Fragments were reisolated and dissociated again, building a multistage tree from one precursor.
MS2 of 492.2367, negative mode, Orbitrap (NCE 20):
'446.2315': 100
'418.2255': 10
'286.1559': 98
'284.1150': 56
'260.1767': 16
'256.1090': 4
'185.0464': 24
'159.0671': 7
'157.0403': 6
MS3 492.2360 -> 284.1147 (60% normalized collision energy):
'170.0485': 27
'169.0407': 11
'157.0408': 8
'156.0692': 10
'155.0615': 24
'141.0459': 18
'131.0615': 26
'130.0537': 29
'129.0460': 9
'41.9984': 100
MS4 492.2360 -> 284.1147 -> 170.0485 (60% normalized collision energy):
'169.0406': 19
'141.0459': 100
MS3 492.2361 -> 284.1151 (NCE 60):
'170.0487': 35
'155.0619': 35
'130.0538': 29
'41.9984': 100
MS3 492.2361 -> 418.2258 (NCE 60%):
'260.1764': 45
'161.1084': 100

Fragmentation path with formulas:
C25H30N7O4- -(C11H16N2O2)-> C14H14N5O2-
C25H30N7O4- -(C11H16N2O2)-> C14H14N5O2-
Adduct: [M+HCOO]-
Formula: C24H29N7O2
Smiles: n1(-c2ccc(CC(=O)NC(CCC)C(=O)Nc3cccc(N4CCCC4)c3)cc2)cnnn1
